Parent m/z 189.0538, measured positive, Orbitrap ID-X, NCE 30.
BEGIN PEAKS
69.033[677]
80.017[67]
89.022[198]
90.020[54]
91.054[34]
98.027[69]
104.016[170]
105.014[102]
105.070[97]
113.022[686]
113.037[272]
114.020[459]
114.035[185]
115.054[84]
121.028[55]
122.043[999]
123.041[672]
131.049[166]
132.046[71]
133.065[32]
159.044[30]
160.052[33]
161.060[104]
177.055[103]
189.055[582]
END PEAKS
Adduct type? [M]+. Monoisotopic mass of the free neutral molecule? 189.0538. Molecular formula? C9H7N3O2.
